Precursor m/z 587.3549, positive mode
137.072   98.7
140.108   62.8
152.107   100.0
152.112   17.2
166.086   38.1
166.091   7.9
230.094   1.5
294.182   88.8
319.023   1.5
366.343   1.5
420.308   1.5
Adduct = [2M+H]+
Formula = C15H23N3O3
Smiles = Cc1nn(C)c(C)c1C(=O)N1CCCC(CCC(=O)O)C1
Instrument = Bruker timsTOF Pro 2
Collision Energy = 60 eV
Ccs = 230.3
